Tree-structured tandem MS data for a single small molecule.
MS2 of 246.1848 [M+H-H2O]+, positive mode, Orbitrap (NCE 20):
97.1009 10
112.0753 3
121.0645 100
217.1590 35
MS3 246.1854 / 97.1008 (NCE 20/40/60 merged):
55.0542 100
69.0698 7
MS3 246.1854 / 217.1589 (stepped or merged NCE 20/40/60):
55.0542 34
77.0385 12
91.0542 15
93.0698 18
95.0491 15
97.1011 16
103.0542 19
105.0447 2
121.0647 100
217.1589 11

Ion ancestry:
C16H24NO+, minus C9H11NO gives C7H13+
C16H24NO+, minus CH3N gives C15H21O+
{"formula": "C16H25NO2", "class": "Benzenoids / Phenol ethers", "name": "Emixustat", "smiles": "NCCC(O)c1cccc(OCC2CCCCC2)c1"}
